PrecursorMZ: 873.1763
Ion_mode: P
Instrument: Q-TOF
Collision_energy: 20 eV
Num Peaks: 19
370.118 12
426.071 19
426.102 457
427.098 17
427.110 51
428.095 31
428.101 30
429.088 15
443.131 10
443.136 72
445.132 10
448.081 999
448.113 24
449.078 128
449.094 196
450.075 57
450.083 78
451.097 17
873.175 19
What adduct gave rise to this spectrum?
[2M+Na]+
Molecular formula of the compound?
C22H19NO6S
